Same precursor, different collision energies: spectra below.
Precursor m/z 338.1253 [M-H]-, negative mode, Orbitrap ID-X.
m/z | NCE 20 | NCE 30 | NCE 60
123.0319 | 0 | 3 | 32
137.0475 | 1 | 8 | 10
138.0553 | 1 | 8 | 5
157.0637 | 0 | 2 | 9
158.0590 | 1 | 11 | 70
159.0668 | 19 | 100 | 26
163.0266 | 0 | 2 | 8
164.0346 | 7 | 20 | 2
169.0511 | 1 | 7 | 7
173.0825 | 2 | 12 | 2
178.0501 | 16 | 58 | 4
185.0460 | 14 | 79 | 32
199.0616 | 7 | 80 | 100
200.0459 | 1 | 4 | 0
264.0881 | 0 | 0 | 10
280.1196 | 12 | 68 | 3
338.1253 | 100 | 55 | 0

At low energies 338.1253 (C17H16N5O3-) dominates the spectrum; 199.0616 (C10H7N4O-) does so at high energies.
What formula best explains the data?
C17H17N5O3
2D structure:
COc1cn(CC(=O)Nc2cccc(-c3ncn[nH]3)c2)c(C)cc1=O
